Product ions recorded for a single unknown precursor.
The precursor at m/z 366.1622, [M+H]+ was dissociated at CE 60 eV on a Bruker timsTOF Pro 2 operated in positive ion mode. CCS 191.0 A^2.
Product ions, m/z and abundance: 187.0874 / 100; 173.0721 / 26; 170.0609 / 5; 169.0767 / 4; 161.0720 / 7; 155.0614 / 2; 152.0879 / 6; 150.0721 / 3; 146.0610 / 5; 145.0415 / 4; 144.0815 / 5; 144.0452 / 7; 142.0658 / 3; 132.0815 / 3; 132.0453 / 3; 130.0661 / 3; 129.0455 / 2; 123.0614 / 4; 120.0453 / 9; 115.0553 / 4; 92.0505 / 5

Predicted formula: C21H20FN3O2. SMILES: c1cccc2c(=O)[nH]c(CCCC(=O)N3CCc4cc(F)ccc4C3)nc12.
